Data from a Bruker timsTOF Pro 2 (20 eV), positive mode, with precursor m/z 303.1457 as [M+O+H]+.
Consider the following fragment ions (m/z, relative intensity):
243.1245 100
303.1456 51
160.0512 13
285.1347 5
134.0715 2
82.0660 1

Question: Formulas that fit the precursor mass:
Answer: C7H20ClFN8O (+0.9 ppm), C15H18N4O2 (+1.9 ppm), C14H22O6 (+6.5 ppm), C9H23ClN4O4 (+9.5 ppm); 23 CHNOPSFCl formulas within 10 ppm
Question: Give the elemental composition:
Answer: C15H18N4O2
Question: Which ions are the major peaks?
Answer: 285.1347 C15H17N4O2+, 243.1245 C13H15N4O+, 160.0512 C8H6N3O+
Question: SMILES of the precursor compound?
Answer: CC(=O)N1CCC(C)(c2nc(-c3ccc(C)nc3)no2)C1
Question: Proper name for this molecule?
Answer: 1-{3-methyl-3-[3-(6-methylpyridin-3-yl)-1,2,4-oxadiazol-5-yl]pyrrolidin-1-yl}ethan-1-one
